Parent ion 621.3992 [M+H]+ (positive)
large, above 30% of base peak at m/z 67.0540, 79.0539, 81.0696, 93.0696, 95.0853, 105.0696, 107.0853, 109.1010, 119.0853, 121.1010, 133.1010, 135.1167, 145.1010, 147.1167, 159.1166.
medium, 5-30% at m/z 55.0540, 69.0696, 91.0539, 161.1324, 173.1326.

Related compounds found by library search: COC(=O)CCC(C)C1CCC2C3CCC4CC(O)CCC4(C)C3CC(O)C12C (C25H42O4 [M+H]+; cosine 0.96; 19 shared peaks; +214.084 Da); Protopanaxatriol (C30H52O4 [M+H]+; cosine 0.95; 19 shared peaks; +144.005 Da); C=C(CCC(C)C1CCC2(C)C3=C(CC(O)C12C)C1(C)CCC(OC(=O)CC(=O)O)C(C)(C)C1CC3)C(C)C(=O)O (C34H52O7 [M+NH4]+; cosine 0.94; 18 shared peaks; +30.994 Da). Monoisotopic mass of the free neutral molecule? 620.3924. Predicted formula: C35H56O9. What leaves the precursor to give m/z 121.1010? C26H44O9. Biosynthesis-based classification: Terpenoids / Triterpenoids. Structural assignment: C=C(C)C(O)CCC(C)(O)C1(O)CCC2(C)C1C(OC(C)=O)CC1C3(C)CCC(OC(=O)CC(=O)O)C(C)(C)C3CCC12C. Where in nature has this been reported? Betula pendula. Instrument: Orbitrap ID-X. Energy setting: NCE 60.
